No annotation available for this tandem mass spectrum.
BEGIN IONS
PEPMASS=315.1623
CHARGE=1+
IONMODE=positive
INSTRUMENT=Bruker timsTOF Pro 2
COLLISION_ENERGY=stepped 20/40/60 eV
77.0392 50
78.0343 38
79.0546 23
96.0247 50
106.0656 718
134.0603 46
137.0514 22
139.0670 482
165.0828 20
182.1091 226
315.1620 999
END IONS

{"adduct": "[M+H]+", "formula": "C17H19FN4O", "name": "1-[4-(5-fluoropyridin-2-yl)piperazin-1-yl]-3-(pyridin-4-yl)propan-1-one", "smiles": "O=C(CCc1ccncc1)N1CCN(c2ccc(F)cn2)CC1"}
